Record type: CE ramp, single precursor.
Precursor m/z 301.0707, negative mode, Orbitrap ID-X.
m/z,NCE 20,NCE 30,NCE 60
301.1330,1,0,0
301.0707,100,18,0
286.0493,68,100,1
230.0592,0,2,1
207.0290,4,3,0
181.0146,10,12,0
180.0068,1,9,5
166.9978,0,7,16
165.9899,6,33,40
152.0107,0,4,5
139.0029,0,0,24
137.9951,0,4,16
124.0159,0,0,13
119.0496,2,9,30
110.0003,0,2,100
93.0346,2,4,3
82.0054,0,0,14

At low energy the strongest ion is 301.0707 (C16H13O6-), but at high energy 110.0003 (C5H2O3-) outgrows it.
1. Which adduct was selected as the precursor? [M-H]-
2. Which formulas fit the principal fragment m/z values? 286.0493 C15H10O6-; 181.0146 C8H5O5-; 166.9978 C7H3O5-; 165.9899 C7H2O5-; 139.0029 C6H3O4-; 137.9951 C6H2O4-; 124.0159 C6H4O3-; 119.0496 C8H7O-
3. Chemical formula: C16H14O6
4. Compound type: Phenylpropanoids and polyketides > Flavonoids
5. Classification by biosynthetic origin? Shikimates and Phenylpropanoids; Flavonoids
6. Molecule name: 6-Methoxynaringenin
7. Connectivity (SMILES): COc1c(O)cc2c(c1O)C(=O)CC(c1ccc(O)cc1)O2
